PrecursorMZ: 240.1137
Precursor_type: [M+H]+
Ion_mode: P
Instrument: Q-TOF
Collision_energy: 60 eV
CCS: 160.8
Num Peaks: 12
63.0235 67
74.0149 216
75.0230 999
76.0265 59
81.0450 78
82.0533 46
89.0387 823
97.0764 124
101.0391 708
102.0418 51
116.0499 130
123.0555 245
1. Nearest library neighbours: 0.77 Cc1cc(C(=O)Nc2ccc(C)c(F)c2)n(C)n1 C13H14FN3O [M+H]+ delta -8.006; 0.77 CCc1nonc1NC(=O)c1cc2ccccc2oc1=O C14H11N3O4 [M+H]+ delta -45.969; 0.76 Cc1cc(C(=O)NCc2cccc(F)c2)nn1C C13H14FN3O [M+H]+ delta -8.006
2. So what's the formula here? C14H13N3O
3. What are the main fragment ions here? 123.0555 C6H7N2O+; 101.0391 C8H5+; 75.0230 C6H3+
4. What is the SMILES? C#Cc1cccc(NC(=O)c2cc(C)nn2C)c1
